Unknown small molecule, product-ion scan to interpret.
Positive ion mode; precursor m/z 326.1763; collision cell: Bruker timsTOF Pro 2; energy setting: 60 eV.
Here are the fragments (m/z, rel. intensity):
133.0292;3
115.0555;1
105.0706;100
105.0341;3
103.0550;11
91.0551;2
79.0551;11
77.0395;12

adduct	[M+H]+
formula	C20H23NO3
groups	carboxylic acid; tertiary amine; benzene ring
smiles	Cc1ccc(C(C)CN2CCOc3c(cccc3C(=O)O)C2)cc1
name	4-[2-(4-methylphenyl)propyl]-2,3,4,5-tetrahydro-1,4-benzoxazepine-9-carboxylic acid
